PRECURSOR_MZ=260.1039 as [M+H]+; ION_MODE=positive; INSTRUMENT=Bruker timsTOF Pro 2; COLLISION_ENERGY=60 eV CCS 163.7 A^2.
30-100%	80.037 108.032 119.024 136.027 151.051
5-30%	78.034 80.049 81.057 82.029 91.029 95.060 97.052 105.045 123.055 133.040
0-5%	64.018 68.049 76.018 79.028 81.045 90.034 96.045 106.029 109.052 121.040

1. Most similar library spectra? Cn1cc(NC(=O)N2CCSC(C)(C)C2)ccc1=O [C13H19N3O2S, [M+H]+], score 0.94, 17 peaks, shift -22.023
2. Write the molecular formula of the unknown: C13H13N3O3
3. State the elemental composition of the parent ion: C13H14N3O3+
4. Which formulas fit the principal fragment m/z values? 151.051 C7H7N2O2+; 136.027 C6H4N2O2+; 119.024 C6H3N2O+; 108.032 C5H4N2O+; 80.037 C4H4N2+
5. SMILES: Cn1cc(NC(=O)c2cc(C3CC3)on2)ccc1=O
